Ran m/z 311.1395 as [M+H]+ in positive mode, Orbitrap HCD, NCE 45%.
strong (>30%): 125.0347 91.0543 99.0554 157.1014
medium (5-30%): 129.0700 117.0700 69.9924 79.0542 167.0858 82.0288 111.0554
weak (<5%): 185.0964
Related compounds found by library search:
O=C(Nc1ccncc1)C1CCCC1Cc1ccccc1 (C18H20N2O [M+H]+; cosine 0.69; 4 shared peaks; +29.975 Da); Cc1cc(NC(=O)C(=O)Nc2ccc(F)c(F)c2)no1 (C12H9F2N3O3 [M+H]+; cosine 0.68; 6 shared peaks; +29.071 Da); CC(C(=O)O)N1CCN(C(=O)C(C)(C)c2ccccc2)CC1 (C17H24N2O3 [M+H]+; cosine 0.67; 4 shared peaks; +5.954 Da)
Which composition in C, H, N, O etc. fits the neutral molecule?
C18H18N2O3
Fragment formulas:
157.1014 C12H13+; 129.0700 C10H9+; 125.0347 C5H5N2O2+; 99.0554 C4H7N2O+; 91.0543 C7H7+
Structure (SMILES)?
Cc1cc(N2C(=O)C3CCC(c4ccccc4)CC3C2=O)no1
